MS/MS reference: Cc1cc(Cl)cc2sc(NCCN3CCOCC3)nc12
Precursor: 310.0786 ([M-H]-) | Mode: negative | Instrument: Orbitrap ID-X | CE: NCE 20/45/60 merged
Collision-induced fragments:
160.0092	30
195.9857	325
196.9936	122	C8H6ClN2S-
223.0091	20
280.0673	36	C13H15ClN3S-
310.0784	999	C14H17ClN3OS-
